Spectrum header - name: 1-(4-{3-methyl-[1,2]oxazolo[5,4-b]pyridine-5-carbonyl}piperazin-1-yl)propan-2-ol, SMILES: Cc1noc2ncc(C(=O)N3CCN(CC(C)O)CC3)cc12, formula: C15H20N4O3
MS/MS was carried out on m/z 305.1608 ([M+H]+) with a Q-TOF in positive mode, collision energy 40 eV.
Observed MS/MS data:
strong (>30%): 161.036 [C8H5N2O2+]
medium (5-30%): 106.029 [C6H4NO+] 133.040 [C7H5N2O+] 134.026 204.078 [C10H10N3O2+] 230.093 [C12H12N3O2+]
weak (<5%): 78.034 [C5H4N+] 105.045 [C6H5N2+] 262.119 [C13H16N3O3+]
CCS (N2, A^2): 180.6
